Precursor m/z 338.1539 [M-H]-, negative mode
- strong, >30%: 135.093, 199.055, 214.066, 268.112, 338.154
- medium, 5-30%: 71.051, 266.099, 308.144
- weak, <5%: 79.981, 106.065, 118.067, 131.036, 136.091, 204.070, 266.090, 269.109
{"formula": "C16H25N3O3S", "rdbe": "6", "smiles": "C12OCCC1C(NS(=O)(=O)c1c3c(nn1C)CCCC3)C2(C)C", "instrument": "Bruker timsTOF Pro 2", "collision_energy": "40 eV", "ccs": "177.0"}
